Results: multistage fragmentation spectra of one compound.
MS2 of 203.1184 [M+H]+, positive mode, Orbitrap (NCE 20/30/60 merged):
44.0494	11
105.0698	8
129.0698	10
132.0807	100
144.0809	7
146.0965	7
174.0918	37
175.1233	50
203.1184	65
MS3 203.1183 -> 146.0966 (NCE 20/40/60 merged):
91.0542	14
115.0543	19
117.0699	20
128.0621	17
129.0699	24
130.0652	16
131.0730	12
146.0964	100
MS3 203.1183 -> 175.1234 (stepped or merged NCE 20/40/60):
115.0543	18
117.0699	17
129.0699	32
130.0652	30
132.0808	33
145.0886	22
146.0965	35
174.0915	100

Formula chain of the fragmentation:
C12H15N2O+ -(C2H3NO)-> C10H12N+
C12H15N2O+ -(CO)-> C11H15N2+
Anyone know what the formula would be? C12H14N2O. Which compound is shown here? L-Praziquanamine. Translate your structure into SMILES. O=C1CNCC2c3ccccc3CCN12.
